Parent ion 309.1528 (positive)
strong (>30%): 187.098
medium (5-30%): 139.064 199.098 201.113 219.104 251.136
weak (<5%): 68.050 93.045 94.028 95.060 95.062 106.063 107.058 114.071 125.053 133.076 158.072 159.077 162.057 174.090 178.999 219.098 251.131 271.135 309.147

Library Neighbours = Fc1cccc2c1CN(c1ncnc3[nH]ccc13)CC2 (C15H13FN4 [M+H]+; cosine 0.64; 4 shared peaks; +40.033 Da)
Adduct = [M+H]+
Neutral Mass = 308.1449
Formula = C15H18F2N4O
Smiles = Cc1cnn(-c2cccc(N3CCC(F)(F)C(CO)C3)n2)c1
Instrument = Bruker timsTOF Pro 2
Collision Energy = 40 eV
Ccs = 164.6
